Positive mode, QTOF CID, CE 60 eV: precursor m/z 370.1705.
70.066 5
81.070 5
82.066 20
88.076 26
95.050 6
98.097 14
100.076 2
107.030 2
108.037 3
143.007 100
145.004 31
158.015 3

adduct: [M+H]+
formula: C18H25ClFN3O2
precursor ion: C18H26ClFN3O2+
fragments: 143.007 C7H5ClF+; 108.037 C7H5F+; 98.097 C6H12N+; 88.076 C4H10NO+; 82.066 C5H8N+; 81.070 C6H9+; 70.066 C4H8N+
name: N-[(4-chloro-2-fluorophenyl)methyl]-4-methyl-4-(morpholin-4-yl)piperidine-1-carboxamide
smiles: CC1(N2CCOCC2)CCN(C(=O)NCc2ccc(Cl)cc2F)CC1
